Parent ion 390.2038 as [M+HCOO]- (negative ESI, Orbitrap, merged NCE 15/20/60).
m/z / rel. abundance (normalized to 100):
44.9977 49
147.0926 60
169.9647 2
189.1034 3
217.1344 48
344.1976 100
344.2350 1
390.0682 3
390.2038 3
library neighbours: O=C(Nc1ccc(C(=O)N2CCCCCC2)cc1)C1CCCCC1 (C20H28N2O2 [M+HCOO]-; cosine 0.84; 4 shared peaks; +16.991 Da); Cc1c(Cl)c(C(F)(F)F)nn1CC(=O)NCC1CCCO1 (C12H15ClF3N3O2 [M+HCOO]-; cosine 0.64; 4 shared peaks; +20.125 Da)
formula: C19H27N3O3
neutral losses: CH2O2 (formic acid from the adduct) to 344.1976
rdbe: 8
smiles: CC(C)C(=O)N1CCCc2ccc(NC(=O)NCC3CCCO3)cc21
